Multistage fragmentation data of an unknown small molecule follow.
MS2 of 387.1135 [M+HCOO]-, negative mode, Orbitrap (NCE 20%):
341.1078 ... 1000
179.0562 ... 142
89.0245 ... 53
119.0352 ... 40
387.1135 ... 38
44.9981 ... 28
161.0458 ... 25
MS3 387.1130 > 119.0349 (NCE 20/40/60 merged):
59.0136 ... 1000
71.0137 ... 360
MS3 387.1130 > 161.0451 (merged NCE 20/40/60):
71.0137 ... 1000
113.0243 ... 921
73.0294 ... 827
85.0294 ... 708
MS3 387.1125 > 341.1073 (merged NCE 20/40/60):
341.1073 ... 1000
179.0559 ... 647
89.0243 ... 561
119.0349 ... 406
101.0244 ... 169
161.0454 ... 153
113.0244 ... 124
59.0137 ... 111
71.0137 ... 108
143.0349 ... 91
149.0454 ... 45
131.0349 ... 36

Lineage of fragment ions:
C13H23O13- -(C9H16O9)-> C4H7O4-
C13H23O13- -(C7H14O8)-> C6H9O5-
C13H23O13- -(CH2O2)-> C12H21O11-
Formula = C12H22O11
Class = Carbohydrates and carbohydrate conjugates
Np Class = Carbohydrates / Saccharides / Disaccharides
Name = trehalose
Smiles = OCC1OC(OC2OC(CO)C(O)C(O)C2O)C(O)C(O)C1O
Reported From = Caenorhabditis elegans, Streptomyces coelicolor, among others
